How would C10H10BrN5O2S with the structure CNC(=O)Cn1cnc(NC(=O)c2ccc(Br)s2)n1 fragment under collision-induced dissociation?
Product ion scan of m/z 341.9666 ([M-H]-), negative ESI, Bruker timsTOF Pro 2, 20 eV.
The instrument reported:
{123.031, 0.19}, {160.906, 0.14}, {180.052, 1.00}, {228.907, 0.04}, {341.967, 0.14}
